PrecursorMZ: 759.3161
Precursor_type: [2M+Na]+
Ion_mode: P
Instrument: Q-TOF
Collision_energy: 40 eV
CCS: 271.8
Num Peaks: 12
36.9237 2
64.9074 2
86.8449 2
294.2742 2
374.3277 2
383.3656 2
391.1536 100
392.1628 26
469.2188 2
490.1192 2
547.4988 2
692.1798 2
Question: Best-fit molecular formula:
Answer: C20H21FN4O2
